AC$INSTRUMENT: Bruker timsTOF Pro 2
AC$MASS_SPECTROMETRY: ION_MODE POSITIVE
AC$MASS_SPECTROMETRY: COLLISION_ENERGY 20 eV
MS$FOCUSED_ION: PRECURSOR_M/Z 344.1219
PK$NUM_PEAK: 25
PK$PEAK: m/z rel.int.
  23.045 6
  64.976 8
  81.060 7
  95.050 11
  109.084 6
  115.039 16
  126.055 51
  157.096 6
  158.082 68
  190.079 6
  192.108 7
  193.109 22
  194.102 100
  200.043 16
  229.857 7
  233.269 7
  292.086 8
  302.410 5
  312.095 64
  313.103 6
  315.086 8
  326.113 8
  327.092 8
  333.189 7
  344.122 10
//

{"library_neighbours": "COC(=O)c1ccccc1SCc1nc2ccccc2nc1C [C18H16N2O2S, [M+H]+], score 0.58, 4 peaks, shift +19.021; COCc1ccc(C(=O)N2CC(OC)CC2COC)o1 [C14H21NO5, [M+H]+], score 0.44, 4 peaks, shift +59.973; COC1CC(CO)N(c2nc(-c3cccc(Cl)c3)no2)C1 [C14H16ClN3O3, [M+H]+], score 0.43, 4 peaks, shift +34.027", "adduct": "[M+H]+", "formula": "C15H16F3N3O3", "rdbe": "8", "smiles": "N#Cc1nc(NCC(C(=O)O)C2CCOCC2)ccc1C(F)(F)F"}
